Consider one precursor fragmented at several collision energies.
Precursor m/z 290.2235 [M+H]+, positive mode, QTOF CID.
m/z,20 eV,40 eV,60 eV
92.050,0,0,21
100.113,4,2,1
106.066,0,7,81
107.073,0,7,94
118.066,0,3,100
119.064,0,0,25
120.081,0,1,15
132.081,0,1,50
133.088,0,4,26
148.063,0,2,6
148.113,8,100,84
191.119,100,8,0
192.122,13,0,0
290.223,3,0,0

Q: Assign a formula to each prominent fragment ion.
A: 191.119 C11H15N2O+, 148.113 C10H14N+, 133.088 C9H11N+, 132.081 C9H10N+, 107.073 C7H9N+, 106.066 C7H8N+, 92.050 C6H6N+
Q: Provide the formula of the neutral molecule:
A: C17H27N3O
Q: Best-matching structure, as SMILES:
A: CCC1(C)CN(C(=O)NC(c2ncccc2C)C(C)C)C1
